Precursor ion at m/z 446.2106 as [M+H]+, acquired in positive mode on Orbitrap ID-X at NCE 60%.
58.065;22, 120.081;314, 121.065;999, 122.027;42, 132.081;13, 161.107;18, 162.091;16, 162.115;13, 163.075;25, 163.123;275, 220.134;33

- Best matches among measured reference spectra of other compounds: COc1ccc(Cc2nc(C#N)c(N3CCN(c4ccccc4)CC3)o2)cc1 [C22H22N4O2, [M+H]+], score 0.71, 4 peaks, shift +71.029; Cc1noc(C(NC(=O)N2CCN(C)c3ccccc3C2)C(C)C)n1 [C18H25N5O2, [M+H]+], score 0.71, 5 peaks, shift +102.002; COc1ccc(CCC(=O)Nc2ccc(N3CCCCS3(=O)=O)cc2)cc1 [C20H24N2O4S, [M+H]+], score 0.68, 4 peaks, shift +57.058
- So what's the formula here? C23H31N3O4S
- Precursor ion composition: C23H32N3O4S+
- Canonical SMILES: COc1ccc(CCC(=O)NCCCS(=O)(=O)N2CCN(c3ccccc3)CC2)cc1
